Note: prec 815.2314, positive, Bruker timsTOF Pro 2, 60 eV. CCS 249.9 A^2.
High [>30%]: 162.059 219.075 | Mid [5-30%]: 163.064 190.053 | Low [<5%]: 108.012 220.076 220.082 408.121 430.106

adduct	[2M+H]+
formula	C16H20F3N3O4S
fragments	190.053 C7H12NO3S+
smiles	c1cc(NC(=O)C2CCCN(S(C)(=O)=O)C2)c(C(F)(F)F)cc1NC(C)=O
name	N-[4-acetamido-2-(trifluoromethyl)phenyl]-1-methanesulfonylpiperidine-3-carboxamide
